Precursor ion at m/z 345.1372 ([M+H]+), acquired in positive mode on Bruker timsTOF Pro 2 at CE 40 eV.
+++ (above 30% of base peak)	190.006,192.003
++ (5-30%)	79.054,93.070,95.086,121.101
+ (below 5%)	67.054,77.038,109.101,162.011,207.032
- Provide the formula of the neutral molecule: C19H21ClN2O2
- Structure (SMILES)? O=C(NC1CCOC2(CCCC2)C1)c1ccc(Cl)c2cccnc12
